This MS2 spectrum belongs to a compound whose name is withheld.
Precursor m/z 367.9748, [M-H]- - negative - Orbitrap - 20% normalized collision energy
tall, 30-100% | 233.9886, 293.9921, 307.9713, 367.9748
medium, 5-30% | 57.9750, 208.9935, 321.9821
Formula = C14H12ClN3OS3
Smiles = O=C(CSC1=NCCS1)Nc1nc(-c2ccc(Cl)cc2)cs1
Name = N-[4-(4-chlorophenyl)-1,3-thiazol-2-yl]-2-(4,5-dihydro-1,3-thiazol-2-ylsulfanyl)acetamide
